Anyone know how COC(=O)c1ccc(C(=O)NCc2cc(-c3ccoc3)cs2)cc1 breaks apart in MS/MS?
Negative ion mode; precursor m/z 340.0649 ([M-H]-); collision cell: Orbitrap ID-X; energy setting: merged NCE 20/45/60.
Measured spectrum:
41.9983	10	CNO-
70.9957	9
121.0291	17	C7H5O2-
146.0237	9	C8H4NO2-
149.0060	68	C8H5OS-
206.0384	26
340.0638	100	C18H14NO4S-
